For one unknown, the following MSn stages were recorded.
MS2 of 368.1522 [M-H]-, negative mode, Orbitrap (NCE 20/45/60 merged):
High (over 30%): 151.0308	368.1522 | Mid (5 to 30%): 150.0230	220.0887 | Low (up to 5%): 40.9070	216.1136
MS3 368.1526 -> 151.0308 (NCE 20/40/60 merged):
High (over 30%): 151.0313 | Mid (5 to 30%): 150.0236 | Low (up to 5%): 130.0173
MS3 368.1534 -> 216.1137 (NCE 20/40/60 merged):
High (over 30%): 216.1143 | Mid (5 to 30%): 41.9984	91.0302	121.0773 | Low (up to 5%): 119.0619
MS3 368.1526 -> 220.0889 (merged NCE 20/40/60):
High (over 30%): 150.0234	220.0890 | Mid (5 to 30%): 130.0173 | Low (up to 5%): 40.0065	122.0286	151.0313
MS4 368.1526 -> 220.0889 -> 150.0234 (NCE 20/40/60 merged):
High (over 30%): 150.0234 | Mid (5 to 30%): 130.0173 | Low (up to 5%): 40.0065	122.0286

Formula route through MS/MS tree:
C19H19FN5O2- -(C12H15N3O)-> C7H4FN2O-
C19H19FN5O2- -(C7H5FN2O)-> C12H14N3O-
C19H19FN5O2- -(C8H8N2O)-> C11H11FN3O- -(C4H8N)-> C7H3FN2O-
FORMULA	C19H20FN5O2
SMILES	[nH]1nc(C(=O)N2CCC(Nc3nc4c(F)cccc4o3)C2)c2c1CCCC2
